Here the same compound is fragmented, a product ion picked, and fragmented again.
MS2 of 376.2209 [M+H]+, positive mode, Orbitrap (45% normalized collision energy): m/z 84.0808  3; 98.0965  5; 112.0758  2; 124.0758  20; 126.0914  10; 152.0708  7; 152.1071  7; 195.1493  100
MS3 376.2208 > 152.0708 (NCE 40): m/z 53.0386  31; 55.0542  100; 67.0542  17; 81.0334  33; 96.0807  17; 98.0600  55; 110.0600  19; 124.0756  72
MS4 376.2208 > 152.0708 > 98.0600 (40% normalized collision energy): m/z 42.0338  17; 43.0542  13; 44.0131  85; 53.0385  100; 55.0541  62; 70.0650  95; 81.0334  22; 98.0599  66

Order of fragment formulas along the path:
C18H29F3N3O2+ -(C10H19F3N2)-> C8H10NO2+ -(C3H2O)-> C5H8NO+
Q: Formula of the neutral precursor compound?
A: C18H28F3N3O2
Q: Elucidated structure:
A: O=C(NCC1CC1)C1CCCN(CC(=O)N2CCCC(C(F)(F)F)C2)C1
